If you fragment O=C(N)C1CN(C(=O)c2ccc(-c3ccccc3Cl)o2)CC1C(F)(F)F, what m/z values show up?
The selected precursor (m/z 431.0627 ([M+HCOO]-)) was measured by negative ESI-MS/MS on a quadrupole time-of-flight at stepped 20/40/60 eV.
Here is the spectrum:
92.0140 5.4; 112.0209 5.1; 132.0266 3.4; 220.0167 55.8; 282.0325 5.1; 322.0445 2.9; 325.0384 100.0; 345.0443 33.5; 365.0505 84.3; 385.0574 10.1
Ion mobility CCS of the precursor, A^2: 190.1
